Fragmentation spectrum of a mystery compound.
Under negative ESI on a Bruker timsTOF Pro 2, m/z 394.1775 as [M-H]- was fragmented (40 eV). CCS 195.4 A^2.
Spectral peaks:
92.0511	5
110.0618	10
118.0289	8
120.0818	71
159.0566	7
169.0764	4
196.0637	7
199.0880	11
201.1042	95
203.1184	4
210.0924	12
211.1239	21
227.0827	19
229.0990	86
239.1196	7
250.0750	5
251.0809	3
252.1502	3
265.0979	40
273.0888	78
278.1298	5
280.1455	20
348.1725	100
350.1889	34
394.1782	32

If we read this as [M-H]-, the neutral should be 394.1775 + 1.0073 = 395.1848 Da.
Considering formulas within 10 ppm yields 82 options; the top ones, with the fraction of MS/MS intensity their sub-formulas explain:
C22H25N3O4 +0.7 ppm, 100%
C16H26N7O3P +3.3 ppm, 100%
C20H30NO5P -3.5 ppm, 100%
Coverage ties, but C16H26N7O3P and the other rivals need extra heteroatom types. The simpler C22H25N3O4 is right (+0.7 ppm; RDBE 12).
Subformula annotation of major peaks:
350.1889 C21H24N3O2-, loss of carbon dioxide (CO2)
348.1725 C21H22N3O2-, loss of formic acid (or H2O + CO) (CH2O2)
280.1455 C17H18N3O-, loss of C5H6O3
273.0888 C14H13N2O4-, loss of C8H11N
265.0979 C16H13N2O2-, loss of C6H11NO2
229.0990 C13H13N2O2-, loss of C9H11NO2
211.1239 C14H15N2-, loss of C8H9NO4
201.1042 C12H13N2O-, loss of C10H11NO3
120.0818 C8H10N-, loss of C14H14N2O4
The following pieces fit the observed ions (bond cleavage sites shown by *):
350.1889 *C1CCCCN1C(=O)c1cccc(NC(=O)C(C)(C)c2cccnc2)c1
348.1725 *C1CCCCN1C(=O)c1cccc(NC(=O)C(C)(C)c2cccnc2)c1
273.0888 *C(=O)Nc1cccc(C(=O)N2CCCCC2C(=O)O)c1
265.0979 *C(=O)c1cccc(NC(=O)C(C)(C)c2cccnc2)c1
These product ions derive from CC(C)(C(=O)Nc1cccc(C(=O)N2CCCCC2C(=O)O)c1)c1cccnc1, molecular formula C22H25N3O4.
